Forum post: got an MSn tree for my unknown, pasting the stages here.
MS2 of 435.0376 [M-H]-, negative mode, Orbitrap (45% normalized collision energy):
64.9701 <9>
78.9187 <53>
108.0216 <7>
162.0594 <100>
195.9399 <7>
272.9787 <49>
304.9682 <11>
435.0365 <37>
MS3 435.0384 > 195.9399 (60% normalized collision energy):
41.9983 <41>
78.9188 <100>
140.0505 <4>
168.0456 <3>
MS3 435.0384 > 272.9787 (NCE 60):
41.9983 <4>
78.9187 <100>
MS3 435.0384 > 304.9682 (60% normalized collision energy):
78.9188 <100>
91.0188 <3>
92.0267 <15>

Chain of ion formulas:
C19H20BrN2O3S- -(C12H17NO2S)-> C7H3BrNO-
C19H20BrN2O3S- -(C6H12NO2S)-> C13H8BrNO-
FORMULA	C19H21BrN2O3S
CLASS	Benzenoids > Benzene and substituted derivatives > Anilides
SMILES	O=C(Nc1cccc(Br)c1)c1cccc(S(=O)(=O)N2CCCCCC2)c1
NAME	AK-7
